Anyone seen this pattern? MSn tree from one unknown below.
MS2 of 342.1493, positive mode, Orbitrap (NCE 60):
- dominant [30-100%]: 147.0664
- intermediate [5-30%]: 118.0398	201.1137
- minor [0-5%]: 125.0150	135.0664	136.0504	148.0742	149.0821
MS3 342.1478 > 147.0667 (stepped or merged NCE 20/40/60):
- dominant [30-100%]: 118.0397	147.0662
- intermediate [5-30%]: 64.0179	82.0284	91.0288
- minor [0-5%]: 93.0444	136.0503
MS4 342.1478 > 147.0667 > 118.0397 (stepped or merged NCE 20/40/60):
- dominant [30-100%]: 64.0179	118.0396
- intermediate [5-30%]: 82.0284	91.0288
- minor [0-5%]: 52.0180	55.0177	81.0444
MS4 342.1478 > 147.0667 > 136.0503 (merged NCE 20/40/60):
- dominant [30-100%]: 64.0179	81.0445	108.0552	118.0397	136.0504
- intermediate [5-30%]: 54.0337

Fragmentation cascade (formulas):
C18H21ClN5+ -(C11H14ClN)-> C7H7N4+ -(CH3N)-> C6H4N3+
- Adduct: [M+H]+
- Neutral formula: C18H20ClN5
- Propose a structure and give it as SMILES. NC1(Cc2ccc(Cl)cc2)CCN(c2ncnc3[nH]ccc23)CC1
